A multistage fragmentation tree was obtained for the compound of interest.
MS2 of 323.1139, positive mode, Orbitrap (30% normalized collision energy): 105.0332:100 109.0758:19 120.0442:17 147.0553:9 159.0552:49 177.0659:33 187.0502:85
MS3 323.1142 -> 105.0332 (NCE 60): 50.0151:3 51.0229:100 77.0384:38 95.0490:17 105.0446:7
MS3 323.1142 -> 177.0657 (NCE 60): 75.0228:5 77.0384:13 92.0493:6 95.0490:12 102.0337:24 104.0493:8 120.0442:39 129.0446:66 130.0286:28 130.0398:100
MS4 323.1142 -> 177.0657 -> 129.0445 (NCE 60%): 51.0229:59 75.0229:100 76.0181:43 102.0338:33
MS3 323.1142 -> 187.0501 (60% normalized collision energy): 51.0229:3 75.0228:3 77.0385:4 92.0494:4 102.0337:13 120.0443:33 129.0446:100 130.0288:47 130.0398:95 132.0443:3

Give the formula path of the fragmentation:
C17H15N4O3+ -(C10H10N4O2)-> C7H5O+
C17H15N4O3+ -(C8H6N2O)-> C9H9N2O2+ -(CH4O2)-> C8H5N2+
C17H15N4O3+ -(C7H8N2O)-> C10H7N2O2+
Identify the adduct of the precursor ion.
[M+H]+
What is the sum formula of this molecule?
C17H14N4O3
Inferred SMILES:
O=C(Cn1cnc2ccccc2c1=O)NNC(=O)c1ccccc1
